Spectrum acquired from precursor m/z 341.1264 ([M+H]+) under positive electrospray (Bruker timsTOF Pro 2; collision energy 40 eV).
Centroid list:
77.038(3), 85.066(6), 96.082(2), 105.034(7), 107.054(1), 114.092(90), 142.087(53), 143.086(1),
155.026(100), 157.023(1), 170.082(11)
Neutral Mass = 340.1190
Precursor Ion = C16H22ClN2O4+
Fragments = 155.026 C8H8ClO+, 142.087 C7H12NO2+, 114.092 C6H12NO+
Diagnostic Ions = 77.038 = phenyl
Formula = C16H21ClN2O4
Rdbe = 7
Groups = amide, lactam, alcohol, methoxy, benzene ring, aryl chloride
Name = N-[(3-chloro-4-methoxyphenyl)methyl]-2-(3-hydroxy-2-oxoazepan-1-yl)acetamide
Smiles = COc1ccc(CNC(=O)CN2CCCCC(O)C2=O)cc1Cl
